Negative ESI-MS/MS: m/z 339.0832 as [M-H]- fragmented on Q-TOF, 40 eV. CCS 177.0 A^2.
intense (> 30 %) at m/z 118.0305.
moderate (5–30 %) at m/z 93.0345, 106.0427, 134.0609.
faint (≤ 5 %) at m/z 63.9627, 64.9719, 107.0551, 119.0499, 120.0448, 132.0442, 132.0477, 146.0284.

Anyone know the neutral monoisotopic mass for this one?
340.0915
Label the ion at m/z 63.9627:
O2S-
So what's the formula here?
C15H20N2O3S2
What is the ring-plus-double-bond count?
7
Groups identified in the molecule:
sulfonamide; thioether; benzene ring
Proposed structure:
C1(NS(=O)(=O)Cc2noc3ccccc23)CCC(SCC)C1
